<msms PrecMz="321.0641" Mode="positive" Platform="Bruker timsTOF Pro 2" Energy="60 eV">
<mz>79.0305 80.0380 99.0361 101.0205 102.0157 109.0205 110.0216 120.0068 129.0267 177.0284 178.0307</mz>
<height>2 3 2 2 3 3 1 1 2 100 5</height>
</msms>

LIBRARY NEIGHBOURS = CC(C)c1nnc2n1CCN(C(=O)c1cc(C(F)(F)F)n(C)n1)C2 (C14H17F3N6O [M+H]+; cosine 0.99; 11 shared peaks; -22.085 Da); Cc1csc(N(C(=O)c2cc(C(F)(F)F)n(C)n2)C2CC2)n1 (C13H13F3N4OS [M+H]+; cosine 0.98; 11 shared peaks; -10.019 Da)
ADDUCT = [M+H]+
NEUTRAL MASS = 320.0555
CANDIDATE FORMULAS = C10H10F2N4O6 (-0.1 ppm), C13H12N4O4S (-3.4 ppm), C11H11F3N4O2S (+4.2 ppm), C9H13F4N2O4P (+6.0 ppm); 88 CHNOPSFCl formulas within 10 ppm
FORMULA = C11H11F3N4O2S
RDBE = 7
GROUPS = amide, methoxy, pyrazole, thiazole, trifluoromethyl
SMILES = COCc1csc(NC(=O)c2cc(C(F)(F)F)n(C)n2)n1
